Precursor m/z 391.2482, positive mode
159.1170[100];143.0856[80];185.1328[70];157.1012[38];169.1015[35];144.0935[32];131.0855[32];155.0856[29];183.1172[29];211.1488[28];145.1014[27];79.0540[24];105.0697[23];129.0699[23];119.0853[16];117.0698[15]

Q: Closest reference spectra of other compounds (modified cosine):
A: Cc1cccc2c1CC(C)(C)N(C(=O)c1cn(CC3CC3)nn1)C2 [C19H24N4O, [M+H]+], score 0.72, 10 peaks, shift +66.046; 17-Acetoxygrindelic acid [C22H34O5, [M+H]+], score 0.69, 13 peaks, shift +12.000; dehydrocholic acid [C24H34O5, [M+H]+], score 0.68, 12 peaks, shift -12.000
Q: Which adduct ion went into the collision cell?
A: [M+H-H2O]+
Q: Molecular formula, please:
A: C23H36O6
Q: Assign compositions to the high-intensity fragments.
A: 185.1328 C14H17+; 169.1015 C13H13+; 159.1170 C12H15+; 157.1012 C12H13+; 143.0856 C11H11+
Q: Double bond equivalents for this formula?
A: 6
Q: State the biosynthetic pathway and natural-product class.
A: Polyketides > Cyclic polyketides
Q: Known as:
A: Mevinic acid
Q: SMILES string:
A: CCC(C)C(=O)OC1CCC=C2C=CC(C)C(CCC(O)CC(O)CC(=O)O)C21
Q: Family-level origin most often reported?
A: Trichocomaceae
Q: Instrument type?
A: Orbitrap ID-X
Q: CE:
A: NCE 60%
